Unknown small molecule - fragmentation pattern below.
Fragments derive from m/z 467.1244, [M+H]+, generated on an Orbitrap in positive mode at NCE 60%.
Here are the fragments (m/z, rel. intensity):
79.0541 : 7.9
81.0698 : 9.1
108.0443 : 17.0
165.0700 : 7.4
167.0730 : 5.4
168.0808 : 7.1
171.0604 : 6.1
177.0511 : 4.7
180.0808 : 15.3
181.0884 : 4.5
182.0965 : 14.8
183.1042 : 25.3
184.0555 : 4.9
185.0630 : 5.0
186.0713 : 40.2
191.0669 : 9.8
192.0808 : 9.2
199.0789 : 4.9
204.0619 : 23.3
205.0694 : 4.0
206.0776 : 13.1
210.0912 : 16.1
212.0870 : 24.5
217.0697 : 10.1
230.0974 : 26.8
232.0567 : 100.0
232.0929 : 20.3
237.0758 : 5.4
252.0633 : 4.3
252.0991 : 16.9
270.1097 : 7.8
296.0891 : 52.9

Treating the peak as [M+H]+ leaves a neutral of 467.1244 - 1.0073 = 466.1171 Da.
Mass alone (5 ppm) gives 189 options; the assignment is C22H21F3N2O4S, error -0.6 ppm, RDBE 12.
Here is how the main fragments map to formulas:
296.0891 C15H13F3NO2+, loss of C7H9NO2S
232.0929 C14H12F2N+, loss of C8H10FNO4S
232.0567 C13H8F2NO+, loss of C9H14FNO3S
230.0974 C14H13FNO+, loss of C8H9F2NO3S
204.0619 C12H8F2N+, loss of C10H14FNO4S
Rough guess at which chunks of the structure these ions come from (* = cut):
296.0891 *C(=O)c1cn(CCO)c(-c2ccccc2C(F)(F)F)c1C
Class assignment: Benzene and substituted derivatives / Anilides
The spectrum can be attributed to Esaxerenone, C22H21F3N2O4S, CS(=O)(=O)c1ccc(NC(=O)c2cn(CCO)c(-c3ccccc3C(F)(F)F)c2C)cc1.
